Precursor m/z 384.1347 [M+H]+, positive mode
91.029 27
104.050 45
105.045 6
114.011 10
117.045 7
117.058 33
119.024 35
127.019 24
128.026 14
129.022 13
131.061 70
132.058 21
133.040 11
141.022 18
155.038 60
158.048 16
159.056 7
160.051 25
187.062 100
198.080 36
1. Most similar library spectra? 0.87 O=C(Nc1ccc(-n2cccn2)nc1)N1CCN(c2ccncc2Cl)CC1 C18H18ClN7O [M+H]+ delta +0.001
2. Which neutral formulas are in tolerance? C17H31Cl2NS2 (-0.2 ppm), C14H27FN3O2PS2 (+2.1 ppm), C20H24ClF2NS (-3.1 ppm), C18H18ClN7O (+3.4 ppm), C14H20F3N3O6 (-7.8 ppm); 121 CHNOPSFCl formulas within 10 ppm
3. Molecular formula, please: C18H18ClN7O
4. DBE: 13
5. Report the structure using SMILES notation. O=C(Nc1cccnc1-n1cccn1)N1CCN(c2ccncc2Cl)CC1
6. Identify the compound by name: 4-(3-chloropyridin-4-yl)-N-[2-(1H-pyrazol-1-yl)pyridin-3-yl]piperazine-1-carboxamide
7. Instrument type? Bruker timsTOF Pro 2
8. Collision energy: 60 eV
9. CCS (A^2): 181.3
